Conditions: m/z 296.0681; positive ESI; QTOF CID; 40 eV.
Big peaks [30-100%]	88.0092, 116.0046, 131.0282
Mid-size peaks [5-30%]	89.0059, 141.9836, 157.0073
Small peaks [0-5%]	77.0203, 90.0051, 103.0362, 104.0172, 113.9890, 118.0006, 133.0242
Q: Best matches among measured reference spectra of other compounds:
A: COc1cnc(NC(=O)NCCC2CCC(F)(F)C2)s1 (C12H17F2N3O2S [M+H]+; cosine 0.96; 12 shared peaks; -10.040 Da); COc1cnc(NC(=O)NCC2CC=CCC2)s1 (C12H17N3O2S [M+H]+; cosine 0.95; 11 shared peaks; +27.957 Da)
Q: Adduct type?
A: [M+H]+
Q: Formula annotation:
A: C10H12F3N3O2S
Q: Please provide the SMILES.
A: COc1cnc(NC(=O)NCC2CC2C(F)(F)F)s1
Q: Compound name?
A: rac-1-(5-methoxy-1,3-thiazol-2-yl)-3-{[(1R,2R)-2-(trifluoromethyl)cyclopropyl]methyl}urea
